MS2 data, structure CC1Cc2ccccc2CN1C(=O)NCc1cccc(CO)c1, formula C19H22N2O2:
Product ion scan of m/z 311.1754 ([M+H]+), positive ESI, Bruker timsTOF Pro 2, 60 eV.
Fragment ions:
- high (above 30% of base peak): 77.0387 [C6H5+], 91.0544 [C7H7+], 121.0654 [C8H9O+], 129.0705 [C10H9+]
- mid (5-30%): 116.0627 [C9H8+], 117.0579 [C8H7N+], 128.0625 [C10H8+], 130.0670 [C9H8N+], 131.0731 [C9H9N+], 131.0861 [C10H11+], 144.0811 [C10H10N+], 146.0970 [C10H12N+]
